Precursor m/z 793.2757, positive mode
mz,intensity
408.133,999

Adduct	[2M+Na]+
Formula	C23H19N3O3
Fragments	408.133 C23H19N3NaO3+
Instrument	Bruker timsTOF Pro 2
Collision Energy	20 eV
Ccs	280.8
